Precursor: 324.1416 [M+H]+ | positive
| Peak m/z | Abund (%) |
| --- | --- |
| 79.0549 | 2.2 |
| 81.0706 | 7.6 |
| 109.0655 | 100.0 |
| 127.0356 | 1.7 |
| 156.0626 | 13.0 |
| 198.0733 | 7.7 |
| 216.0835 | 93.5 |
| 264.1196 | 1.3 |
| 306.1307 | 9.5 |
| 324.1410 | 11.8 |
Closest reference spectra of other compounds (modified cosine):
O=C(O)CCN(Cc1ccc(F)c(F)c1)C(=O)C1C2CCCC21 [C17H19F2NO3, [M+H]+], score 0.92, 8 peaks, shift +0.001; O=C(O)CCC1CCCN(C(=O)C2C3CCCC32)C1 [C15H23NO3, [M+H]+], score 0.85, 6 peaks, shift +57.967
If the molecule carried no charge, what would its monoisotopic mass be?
323.1333
Possible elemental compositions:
C17H19F2NO3 (+3.2 ppm), C15H16F3N5 (-4.5 ppm), C11H22ClN5O4 (-5.3 ppm), C14H26ClNO3S (+6.6 ppm), C16H21NO6 (-7.9 ppm); 36 CHNOPSFCl formulas within 10 ppm
Suggest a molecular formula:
C17H19F2NO3
SMILES:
c1(F)cccc(CN(CCC(=O)O)C(=O)C2C3CCCC32)c1F
Instrument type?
Bruker timsTOF Pro 2
Collision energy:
20 eV
